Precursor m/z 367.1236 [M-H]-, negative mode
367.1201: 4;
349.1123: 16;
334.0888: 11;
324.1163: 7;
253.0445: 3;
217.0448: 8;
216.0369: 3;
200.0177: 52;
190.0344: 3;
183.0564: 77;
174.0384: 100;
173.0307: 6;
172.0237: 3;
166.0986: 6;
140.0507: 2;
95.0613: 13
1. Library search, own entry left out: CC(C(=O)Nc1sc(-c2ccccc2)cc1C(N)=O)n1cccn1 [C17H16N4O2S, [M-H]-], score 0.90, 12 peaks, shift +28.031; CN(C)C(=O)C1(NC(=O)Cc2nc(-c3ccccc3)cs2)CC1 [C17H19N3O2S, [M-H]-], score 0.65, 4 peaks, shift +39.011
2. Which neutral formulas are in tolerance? C19H20N4O2S (+0.5 ppm), C18H22ClF5 (-5.8 ppm), C16H22Cl2N6 (+7.0 ppm); 103 CHNOPSFCl formulas within 10 ppm
3. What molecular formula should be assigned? C19H20N4O2S
4. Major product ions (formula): 349.1123 C19H17N4OS-; 334.0888 C18H14N4OS-; 200.0177 C11H6NOS-; 174.0384 C10H8NS-; 95.0613 C5H7N2-
5. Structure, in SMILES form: Cc1ncn(C(C)C(=O)Nc2sc(-c3ccccc3)cc2C(N)=O)c1C
6. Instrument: Bruker timsTOF Pro 2
7. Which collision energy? 40 eV
8. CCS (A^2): 192.0
